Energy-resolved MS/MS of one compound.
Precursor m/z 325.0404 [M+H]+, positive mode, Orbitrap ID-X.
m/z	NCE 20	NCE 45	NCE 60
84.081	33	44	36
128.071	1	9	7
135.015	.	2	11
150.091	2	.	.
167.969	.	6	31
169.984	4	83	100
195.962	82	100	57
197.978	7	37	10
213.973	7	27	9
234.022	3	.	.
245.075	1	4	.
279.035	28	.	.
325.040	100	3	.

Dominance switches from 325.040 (C14H14ClN2O3S+) to 169.984 (C7H5ClNS+) across the collision energy range.
{"fragments": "279.035 C13H12ClN2OS+; 197.978 C8H5ClNOS+; 195.962 C8H3ClNOS+; 169.984 C7H5ClNS+; 167.969 C7H3ClNS+; 135.015 C7H5NS+; 84.081 C5H10N+", "formula": "C14H13ClN2O3S", "smiles": "O=C(O)C1CCCCN1C(=O)c1sc2ncccc2c1Cl"}
